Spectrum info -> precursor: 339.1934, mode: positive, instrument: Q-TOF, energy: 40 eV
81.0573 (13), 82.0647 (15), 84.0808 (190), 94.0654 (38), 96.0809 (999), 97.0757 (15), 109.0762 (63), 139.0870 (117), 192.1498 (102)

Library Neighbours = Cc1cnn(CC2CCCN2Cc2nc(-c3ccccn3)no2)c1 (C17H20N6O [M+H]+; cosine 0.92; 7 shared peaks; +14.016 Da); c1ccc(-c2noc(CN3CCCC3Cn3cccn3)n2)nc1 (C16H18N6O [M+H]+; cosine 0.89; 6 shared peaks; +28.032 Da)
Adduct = [M+H]+
Candidate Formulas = C15H31FN2OS2 (-0.2 ppm), C18H22N6O (+1.8 ppm), C22H26O3 (-6.1 ppm), C15H26N6OS (-8.2 ppm); 36 CHNOPSFCl formulas within 10 ppm
Formula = C18H22N6O
Fragments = 192.1498 C11H18N3+; 96.0809 C6H10N+; 84.0808 C5H10N+
Rdbe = 11
Smiles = Cc1cc(C)n(CC2CCCN2Cc2nc(-c3ccccn3)no2)n1
Name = 2-[5-({2-[(3,5-dimethyl-1H-pyrazol-1-yl)methyl]pyrrolidin-1-yl}methyl)-1,2,4-oxadiazol-3-yl]pyridine
